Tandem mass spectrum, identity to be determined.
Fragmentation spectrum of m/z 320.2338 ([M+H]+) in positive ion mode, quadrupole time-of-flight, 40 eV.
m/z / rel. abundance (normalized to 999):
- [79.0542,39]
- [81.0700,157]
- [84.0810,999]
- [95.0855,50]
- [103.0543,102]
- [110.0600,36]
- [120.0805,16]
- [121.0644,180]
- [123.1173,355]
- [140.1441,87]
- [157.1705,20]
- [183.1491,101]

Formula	C18H29N3O2
Smiles	CC1(C)CC(NC(=O)NC(CO)c2ccccc2)CC(C)(C)N1
